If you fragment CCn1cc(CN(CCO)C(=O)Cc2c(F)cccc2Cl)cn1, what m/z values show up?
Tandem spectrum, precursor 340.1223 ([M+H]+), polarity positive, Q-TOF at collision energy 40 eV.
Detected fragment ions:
m/z:
74.061 81.045 109.077 143.006
intensity:
35 457 999 170
assignment:
[C3H8NO+] - [C6H9N2+] [C7H5ClF+]
